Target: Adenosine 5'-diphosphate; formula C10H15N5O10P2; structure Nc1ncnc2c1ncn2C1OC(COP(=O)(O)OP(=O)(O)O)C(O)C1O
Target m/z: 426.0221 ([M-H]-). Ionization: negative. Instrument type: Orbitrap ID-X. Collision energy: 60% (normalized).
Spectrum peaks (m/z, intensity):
78.9586(100)(O3P-) 96.9691(3)(H2O4P-) 134.0467(12)(C5H4N5-) 158.9251(24)(HO6P2-)
